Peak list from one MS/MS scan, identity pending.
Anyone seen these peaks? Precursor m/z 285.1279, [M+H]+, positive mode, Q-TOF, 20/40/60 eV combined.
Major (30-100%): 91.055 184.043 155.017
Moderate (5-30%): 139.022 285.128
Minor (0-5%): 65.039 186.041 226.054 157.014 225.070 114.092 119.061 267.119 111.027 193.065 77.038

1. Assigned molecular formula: C13H20N2O3S
2. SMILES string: Cc1ccc(S(=O)(=O)NCCC(=O)NC(C)C)cc1
3. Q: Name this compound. 3-(4-methylbenzenesulfonamido)-N-(propan-2-yl)propanamide
